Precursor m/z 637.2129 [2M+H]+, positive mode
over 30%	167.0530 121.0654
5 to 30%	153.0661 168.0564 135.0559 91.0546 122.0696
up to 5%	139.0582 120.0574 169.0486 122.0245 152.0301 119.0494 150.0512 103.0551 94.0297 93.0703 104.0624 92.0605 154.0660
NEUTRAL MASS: 318.1038
FORMULA: C16H18N2O3S
RDBE: 9
SMILES: CC(c1ccc(S(C)=O)cc1)N(C)C(=O)c1ncccc1O
NAME: 3-hydroxy-N-[1-(4-methanesulfinylphenyl)ethyl]-N-methylpyridine-2-carboxamide
INSTRUMENT: Bruker timsTOF Pro 2
COLLISION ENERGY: 60 eV
CCS: 226.1
